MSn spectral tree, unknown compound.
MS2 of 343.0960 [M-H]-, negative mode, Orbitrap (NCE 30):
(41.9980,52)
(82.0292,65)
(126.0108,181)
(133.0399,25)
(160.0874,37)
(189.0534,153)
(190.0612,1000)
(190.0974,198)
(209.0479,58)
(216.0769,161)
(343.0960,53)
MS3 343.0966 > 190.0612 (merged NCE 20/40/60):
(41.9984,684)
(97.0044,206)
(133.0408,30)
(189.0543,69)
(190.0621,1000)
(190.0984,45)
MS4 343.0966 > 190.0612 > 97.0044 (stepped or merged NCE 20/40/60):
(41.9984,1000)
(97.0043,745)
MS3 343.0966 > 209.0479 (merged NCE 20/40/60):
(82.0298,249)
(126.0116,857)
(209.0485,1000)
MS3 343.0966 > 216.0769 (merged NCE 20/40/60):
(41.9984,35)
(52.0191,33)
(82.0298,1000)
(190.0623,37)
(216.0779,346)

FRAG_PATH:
C17H16ClN4O2- -(C8H8ClN)-> C9H8N3O2- -(C6H7N)-> C3HN2O2-
C17H16ClN4O2- -(C7H6N2O)-> C10H10ClN2O-
C17H16ClN4O2- -(C6H6ClN)-> C11H10N3O2-
FORMULA: C17H17ClN4O2
SMILES: O=C(CN1CCN(c2cccc(Cl)c2)C1=O)NCc1cccnc1
